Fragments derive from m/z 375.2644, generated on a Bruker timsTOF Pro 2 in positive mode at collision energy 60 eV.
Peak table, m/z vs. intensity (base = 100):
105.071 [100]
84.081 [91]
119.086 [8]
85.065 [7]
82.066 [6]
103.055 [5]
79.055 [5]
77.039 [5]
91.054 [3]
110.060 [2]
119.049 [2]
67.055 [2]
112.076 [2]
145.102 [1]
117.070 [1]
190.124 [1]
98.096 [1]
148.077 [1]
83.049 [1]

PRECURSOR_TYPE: [M+H]+. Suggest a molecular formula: C22H34N2O3. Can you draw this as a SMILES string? O1CCCC1COC1CCN(C(=O)NCC(C)(C)c2ccc(C)cc2)CC1.
